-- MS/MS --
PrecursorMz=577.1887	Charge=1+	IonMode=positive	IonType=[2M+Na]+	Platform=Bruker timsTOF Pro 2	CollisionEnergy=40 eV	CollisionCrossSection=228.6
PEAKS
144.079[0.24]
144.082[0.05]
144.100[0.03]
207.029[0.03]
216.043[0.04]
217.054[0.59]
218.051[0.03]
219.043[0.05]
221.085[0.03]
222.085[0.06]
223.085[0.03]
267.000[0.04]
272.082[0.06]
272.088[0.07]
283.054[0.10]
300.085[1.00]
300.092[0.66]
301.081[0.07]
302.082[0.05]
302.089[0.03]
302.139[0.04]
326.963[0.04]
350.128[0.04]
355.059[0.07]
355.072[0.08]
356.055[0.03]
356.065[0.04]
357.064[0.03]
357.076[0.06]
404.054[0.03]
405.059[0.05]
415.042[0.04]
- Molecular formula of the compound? C12H15N5OS
- Which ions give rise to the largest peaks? 144.079 C8H11NNa+
- Which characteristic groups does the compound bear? amide; thioether; benzene ring
- Structural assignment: Cc1cccc(NC(=O)CSc2nnnn2C)c1C
